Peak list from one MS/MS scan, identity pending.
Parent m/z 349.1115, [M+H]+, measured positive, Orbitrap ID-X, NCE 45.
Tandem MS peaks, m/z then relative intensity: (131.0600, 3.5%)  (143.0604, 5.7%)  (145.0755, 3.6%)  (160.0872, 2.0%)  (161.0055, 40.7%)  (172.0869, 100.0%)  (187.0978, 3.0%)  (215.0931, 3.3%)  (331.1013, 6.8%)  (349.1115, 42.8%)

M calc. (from [M+H]+): 349.1115 - 1.0073 = 348.1042 Da
5 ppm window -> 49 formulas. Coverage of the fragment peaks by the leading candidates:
C11H12N10O4 -0.2 ppm, 100%
C9H14F2N10OS +0.4 ppm, 100%
C19H16N4OS -0.7 ppm, 100%
While C19H16N4OS and C11H12N10O4 explain an equal share of the peaks, the assignment goes to C19H16N4OS (-0.7 ppm, RDBE 14).
Major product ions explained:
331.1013 C19H15N4S+, loss of water (H2O)
215.0931 C11H11N4O+, loss of C8H6S
187.0978 C10H11N4+, loss of C9H6OS
172.0869 C10H10N3+, loss of C9H7NOS
161.0055 C9H5OS+, loss of C10H12N4
143.0604 C9H7N2+, loss of C10H10N2OS
Substructures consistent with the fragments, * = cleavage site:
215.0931 *C(=O)NCc1ccc(-c2cnn(C)c2)nc1
187.0978 *NCc1ccc(-c2cnn(C)c2)nc1
172.0869 *Cc1ccc(-c2cnn(C)c2)nc1
161.0055 *C(=O)c1cc2ccccc2s1
The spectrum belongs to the C19H16N4OS compound Cn1cc(-c2ccc(CNC(=O)c3cc4ccccc4s3)cn2)cn1.
